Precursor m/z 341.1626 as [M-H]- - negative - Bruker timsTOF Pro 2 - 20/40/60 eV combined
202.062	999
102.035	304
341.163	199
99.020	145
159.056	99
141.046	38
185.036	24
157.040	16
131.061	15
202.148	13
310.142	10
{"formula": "C18H22N4O3", "fragments": "202.062 C10H8N3O2-; 159.056 C9H7N2O-; 141.046 C9H5N2-; 102.035 C7H4N-; 99.020 C3H3N2O2-", "smiles": "N#Cc1ccc(C(=O)NCC(=O)NCCC(=O)N2CCCCC2)cc1"}
